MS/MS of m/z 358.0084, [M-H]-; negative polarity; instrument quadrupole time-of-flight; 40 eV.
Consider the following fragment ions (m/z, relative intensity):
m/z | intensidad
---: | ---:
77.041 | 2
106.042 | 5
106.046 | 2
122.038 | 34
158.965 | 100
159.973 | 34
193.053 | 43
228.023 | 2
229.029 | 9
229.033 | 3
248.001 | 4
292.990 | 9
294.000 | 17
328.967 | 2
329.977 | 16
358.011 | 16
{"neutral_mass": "359.0150", "precursor_ion": "C15H14Cl2NO3S-", "fragments": "329.977 C13H10Cl2NO3S-; 294.000 C13H9ClNO3S-; 292.990 C13H8ClNO3S-; 159.973 C6H4Cl2N-; 158.965 C6H3Cl2N-", "neutral_losses": "C2H4 (ethylene) to 329.977", "formula": "C15H15Cl2NO3S", "rdbe": "8", "groups": "aniline nitrogen, sulfonamide, benzene ring, aryl chloride", "name": "N-(2,5-dichlorophenyl)-2-ethoxy-5-methylbenzene-1-sulfonamide", "smiles": "CCOc1ccc(C)cc1S(=O)(=O)Nc1cc(Cl)ccc1Cl"}
